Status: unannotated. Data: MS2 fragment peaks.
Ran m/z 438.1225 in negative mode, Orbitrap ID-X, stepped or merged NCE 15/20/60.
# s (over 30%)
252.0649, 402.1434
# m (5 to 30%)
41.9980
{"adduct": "[M+Cl]-", "formula": "C23H21N3O4", "smiles": "O=C(NC(Cc1ccccc1)C(=O)Nc1ccc2c(c1)OCCO2)c1cccnc1"}
